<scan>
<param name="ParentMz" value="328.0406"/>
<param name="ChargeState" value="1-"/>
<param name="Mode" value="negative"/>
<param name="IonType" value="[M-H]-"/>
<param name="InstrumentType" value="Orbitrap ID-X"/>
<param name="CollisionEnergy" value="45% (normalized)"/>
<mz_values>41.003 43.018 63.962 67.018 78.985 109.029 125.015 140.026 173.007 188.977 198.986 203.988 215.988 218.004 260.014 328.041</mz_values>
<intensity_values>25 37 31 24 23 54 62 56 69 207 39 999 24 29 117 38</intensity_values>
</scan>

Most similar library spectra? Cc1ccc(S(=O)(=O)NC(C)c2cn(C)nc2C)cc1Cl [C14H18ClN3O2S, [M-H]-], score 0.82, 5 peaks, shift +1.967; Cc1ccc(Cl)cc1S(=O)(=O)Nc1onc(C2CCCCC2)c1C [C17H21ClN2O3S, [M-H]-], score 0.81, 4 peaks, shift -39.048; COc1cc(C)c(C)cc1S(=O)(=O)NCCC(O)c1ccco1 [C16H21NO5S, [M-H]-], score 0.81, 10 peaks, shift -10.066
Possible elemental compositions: C23H7NO2 (+0.6 ppm), C14H16ClNO4S (-3.0 ppm), C8H15ClF3NO7 (-3.2 ppm), C7H15F4N3O3S2 (-3.7 ppm); 46 CHNOPSFCl formulas within 5 ppm
Which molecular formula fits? C14H16ClNO4S
What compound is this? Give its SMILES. Cc1c(Cl)cccc1S(=O)(=O)NCCC(O)c1ccco1
